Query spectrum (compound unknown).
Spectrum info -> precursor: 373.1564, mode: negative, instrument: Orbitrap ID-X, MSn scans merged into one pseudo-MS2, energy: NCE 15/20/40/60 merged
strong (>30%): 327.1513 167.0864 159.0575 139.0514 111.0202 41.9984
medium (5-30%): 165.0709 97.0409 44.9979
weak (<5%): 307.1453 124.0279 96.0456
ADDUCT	[M+HCOO]-
NEUTRAL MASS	328.1587
PRECURSOR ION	C20H22FN2O4-
NEUTRAL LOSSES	CH2O2 (formic acid from the adduct) to 327.1513
DIAGNOSTIC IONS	41.9984 = cyanate
FORMULA	C19H21FN2O2
RDBE	10
GROUPS	amide, benzene ring
SMILES	CC(NC(=O)C(c1ccccc1)c1ccccc1)C(=O)NCCF
